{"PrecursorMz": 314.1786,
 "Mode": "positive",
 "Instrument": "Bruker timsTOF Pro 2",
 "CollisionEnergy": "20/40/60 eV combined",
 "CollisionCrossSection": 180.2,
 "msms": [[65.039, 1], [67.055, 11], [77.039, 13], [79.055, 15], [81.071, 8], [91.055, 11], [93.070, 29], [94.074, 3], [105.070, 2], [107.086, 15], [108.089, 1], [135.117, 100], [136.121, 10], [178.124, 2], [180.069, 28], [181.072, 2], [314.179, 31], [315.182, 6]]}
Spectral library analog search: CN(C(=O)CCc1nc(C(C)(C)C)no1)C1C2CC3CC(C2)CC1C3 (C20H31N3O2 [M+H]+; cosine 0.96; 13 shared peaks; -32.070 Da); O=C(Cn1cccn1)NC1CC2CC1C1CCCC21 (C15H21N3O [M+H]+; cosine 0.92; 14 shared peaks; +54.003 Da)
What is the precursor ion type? [M+H]+
Which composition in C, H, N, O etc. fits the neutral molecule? C16H27NO3S
Can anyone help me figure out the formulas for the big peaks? 180.069 C6H14NO3S+; 135.117 C10H15+; 107.086 C8H11+; 93.070 C7H9+; 79.055 C6H7+
Translate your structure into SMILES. CC(C)CS(=O)(=O)CC(=O)NC1CC2CC1C1CCCC21
